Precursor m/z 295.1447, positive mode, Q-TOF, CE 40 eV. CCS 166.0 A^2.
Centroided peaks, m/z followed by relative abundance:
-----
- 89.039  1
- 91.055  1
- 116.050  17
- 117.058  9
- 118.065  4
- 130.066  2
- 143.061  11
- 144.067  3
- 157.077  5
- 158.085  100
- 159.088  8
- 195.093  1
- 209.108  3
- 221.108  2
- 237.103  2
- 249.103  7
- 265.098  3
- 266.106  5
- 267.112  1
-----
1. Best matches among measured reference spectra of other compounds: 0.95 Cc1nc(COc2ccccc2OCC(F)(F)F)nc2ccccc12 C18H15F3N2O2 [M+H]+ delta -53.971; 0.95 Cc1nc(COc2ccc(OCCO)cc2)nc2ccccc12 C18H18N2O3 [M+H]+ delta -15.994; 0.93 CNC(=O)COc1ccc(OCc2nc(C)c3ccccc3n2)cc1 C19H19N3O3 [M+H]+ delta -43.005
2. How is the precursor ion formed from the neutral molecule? [M+H]+
3. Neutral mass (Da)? 294.1368
4. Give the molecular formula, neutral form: C18H18N2O2
5. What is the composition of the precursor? C18H19N2O2+
6. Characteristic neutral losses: C2H6O (ethanol) to 249.103
7. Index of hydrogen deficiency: 11
8. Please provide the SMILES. CCOc1ccccc1OCc1nc(C)c2ccccc2n1
